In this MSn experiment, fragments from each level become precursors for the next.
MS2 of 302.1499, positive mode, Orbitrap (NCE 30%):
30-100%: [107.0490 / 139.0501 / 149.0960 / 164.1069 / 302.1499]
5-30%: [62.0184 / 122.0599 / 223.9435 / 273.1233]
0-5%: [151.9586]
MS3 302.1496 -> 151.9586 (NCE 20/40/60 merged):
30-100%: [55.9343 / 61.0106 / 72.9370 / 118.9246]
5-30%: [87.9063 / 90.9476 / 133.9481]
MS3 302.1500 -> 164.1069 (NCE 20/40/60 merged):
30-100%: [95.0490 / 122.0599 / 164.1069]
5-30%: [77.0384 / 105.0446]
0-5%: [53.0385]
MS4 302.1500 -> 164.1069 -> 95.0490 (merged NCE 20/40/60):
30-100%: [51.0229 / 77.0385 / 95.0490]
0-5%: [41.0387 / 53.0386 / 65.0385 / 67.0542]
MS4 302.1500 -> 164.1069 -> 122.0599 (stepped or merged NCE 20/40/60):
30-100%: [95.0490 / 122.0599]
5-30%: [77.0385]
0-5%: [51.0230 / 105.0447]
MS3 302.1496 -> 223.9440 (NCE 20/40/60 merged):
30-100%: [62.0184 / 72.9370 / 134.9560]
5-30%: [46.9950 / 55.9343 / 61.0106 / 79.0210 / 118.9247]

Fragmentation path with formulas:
C16H20N3O3+ -(C6H6N2O2)-> C10H14NO+ -(C4H7N)-> C6H7O+
C16H20N3O3+ -(C6H6N2O2)-> C10H14NO+ -(C3H6)-> C7H8NO+
1. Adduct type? [M+H]+
2. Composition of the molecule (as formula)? C16H19N3O3
3. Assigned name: 2-METHOXY-N-[(4-PROPOXYPHENYL)METHYL]PYRIMIDINE-5-CARBOXAMIDE
4. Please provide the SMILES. CCCOc1ccc(CNC(=O)c2cnc(OC)nc2)cc1
